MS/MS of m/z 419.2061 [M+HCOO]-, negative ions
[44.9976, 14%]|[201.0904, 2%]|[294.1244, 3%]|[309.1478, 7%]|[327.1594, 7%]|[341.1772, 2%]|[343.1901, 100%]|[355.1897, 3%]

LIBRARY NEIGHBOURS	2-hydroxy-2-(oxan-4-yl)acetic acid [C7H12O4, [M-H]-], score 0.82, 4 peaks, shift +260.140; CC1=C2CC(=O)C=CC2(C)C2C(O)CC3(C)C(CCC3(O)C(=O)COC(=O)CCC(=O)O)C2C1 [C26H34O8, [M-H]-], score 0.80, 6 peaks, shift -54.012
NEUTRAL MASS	374.2093
FORMULA	C22H30O5
CLASS	Hydroxysteroids
SMILES	CC1CC2C(C(O)CC3(C)C2CCC3(O)C(=O)CO)C2(C)C=CC(=O)C=C12
NAME	methylprednisolone
INSTRUMENT	Orbitrap ID-X
COLLISION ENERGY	NCE 30%
